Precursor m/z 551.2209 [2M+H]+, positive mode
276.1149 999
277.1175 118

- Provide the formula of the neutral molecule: C14H14FN3O2
- MS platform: Bruker timsTOF Pro 2
- Energy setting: 40 eV
- Collision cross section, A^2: 235.3
